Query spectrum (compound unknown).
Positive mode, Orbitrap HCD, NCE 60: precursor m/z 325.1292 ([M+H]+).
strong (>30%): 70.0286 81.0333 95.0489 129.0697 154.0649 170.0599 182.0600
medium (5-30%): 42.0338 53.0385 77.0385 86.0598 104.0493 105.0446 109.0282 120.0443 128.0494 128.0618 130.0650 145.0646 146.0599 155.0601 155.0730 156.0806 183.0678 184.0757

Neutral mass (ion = [M+H]+): 325.1292 - 1.0073 = 324.1219 Da.
Entry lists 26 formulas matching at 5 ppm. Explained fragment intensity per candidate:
C17H16N4O3 -1.0 ppm, 100%
C11H17N8O2P +2.2 ppm, 100%
C10H13FN10O2 +3.8 ppm, 99%
Rather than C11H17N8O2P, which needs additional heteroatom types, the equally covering C17H16N4O3 is selected (-1.0 ppm, RDBE 12).
Taking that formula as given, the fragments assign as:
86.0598 C4H8NO+, loss of C13H9N3O2
81.0333 C5H5O+, loss of C12H12N4O2
77.0385 C6H5+, loss of C11H12N4O3; phenyl
70.0286 C3H4NO+, loss of C14H13N3O2
53.0385 C4H5+, loss of C13H12N4O3
42.0338 C2H4N+, loss of C15H13N3O3
Interpreted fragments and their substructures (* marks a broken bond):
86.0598 *N1CCOCC1
77.0385 *c1ccccc1
The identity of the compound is O=C(c1nnn(-c2ccccc2)c1-c1ccco1)N1CCOCC1, formula C17H16N4O3.
